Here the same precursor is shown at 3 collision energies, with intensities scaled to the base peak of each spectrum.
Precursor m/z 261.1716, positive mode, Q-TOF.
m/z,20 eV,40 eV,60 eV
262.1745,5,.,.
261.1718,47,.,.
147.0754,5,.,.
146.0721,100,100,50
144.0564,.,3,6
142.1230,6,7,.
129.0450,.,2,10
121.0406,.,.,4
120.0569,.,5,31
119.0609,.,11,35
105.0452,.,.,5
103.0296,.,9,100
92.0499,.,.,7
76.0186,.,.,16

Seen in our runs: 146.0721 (C8H8N3+) tops the low-energy scan, 103.0296 (C6H3N2+) tops the high-energy scan.
adduct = [M+H]+
formula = C14H20N4O
smiles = N#Cc1ccc(NCCN2CCC(CO)CC2)nc1
name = 6-({2-[4-(hydroxymethyl)piperidin-1-yl]ethyl}amino)pyridine-3-carbonitrile
